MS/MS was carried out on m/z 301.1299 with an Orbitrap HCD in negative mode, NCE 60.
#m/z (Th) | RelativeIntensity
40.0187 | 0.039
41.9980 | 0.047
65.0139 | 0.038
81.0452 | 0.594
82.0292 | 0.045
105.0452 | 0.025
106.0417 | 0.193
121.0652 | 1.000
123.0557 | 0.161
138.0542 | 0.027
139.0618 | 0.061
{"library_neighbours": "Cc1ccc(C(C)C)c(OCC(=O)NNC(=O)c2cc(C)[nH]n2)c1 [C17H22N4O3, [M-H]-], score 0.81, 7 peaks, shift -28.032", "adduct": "[M-H]-", "formula": "C15H18N4O3", "fragments": "139.0618 C5H7N4O-, 121.0652 C8H9O-, 81.0452 C4H5N2-", "diagnostic_ions": "41.9980 = cyanate", "rdbe": "9", "groups": "amide, benzene ring, pyrazole", "smiles": "CCc1ccc(OCC(=O)NNC(=O)c2cc(C)[nH]n2)cc1"}
